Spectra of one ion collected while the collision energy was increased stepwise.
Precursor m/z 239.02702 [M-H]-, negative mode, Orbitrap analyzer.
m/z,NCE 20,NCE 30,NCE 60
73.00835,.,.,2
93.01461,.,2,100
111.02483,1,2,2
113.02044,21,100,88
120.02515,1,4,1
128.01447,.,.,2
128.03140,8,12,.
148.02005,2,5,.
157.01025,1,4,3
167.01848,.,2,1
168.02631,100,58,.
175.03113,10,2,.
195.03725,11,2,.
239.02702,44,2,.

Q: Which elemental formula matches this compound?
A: C10H6F2N2O3
Q: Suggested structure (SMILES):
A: O=C(O)c1nn(-c2ccc(F)cc2F)cc1O
Q: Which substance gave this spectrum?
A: 1-(2,4-difluorophenyl)-4-hydroxy-1H-pyrazole-3-carboxylic acid
